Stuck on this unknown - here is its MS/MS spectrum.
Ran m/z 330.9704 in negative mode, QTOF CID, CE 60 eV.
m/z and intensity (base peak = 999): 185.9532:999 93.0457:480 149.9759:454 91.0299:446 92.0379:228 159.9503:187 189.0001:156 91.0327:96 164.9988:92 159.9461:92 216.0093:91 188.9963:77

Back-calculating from [M-H]-, 330.9704 + 1.0073 yields a neutral mass of 331.9777 Da.
My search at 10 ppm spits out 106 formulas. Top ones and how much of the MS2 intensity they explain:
C7H8F3N4O2PS2 -0.5 ppm, 100%
C11H10ClN2O4PS -3.2 ppm, 100%
C10H9Cl2F3N2OS +3.6 ppm, 100%
C12H10Cl2N2O3S -3.7 ppm, 100%
Tied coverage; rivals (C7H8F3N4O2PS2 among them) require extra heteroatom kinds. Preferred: C12H10Cl2N2O3S, -3.7 ppm, RDBE 8.
Reading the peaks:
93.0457 C5H5N2-, loss of C7H4Cl2O3S
92.0379 C5H4N2-, loss of C7H5Cl2O3S
91.0299 C5H3N2-, loss of C7H6Cl2O3S
With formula C12H10Cl2N2O3S, the structure that explains the spectrum is COc1c(S(=O)(=O)Nc2cccnc2)ccc(Cl)c1Cl.
